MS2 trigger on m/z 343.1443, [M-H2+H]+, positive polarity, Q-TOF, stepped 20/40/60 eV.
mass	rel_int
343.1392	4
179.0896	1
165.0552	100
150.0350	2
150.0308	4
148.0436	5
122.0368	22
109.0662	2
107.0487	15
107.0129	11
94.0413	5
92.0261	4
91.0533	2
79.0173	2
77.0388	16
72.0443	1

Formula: C19H21FN2O3
Groups: amide, methoxy, aniline nitrogen, benzene ring, pyrrolidine, aryl fluoride
Smiles: COc1ccc(OC)c(C(=O)Nc2c(F)cccc2N2CCCC2)c1
